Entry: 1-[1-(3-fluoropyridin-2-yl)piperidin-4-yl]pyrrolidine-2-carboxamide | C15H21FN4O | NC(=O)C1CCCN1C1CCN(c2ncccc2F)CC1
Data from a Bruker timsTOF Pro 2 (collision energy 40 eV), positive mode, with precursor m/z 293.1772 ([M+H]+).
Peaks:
+++, above 30% of base peak:
125.0520
++, 5-30%:
110.0972 151.0674 179.0988
+, below 5%:
96.0250 123.0362
